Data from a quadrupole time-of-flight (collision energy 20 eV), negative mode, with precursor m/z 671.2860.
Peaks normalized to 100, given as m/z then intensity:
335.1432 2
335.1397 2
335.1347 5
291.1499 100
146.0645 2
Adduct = [2M-H]-
Neutral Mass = 336.1474
Formula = C20H20N2O3
Precursor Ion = C40H39N4O6-
Smiles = CN(C(=O)CCc1ccc2[nH]ccc2c1)C(C(=O)O)c1ccccc1
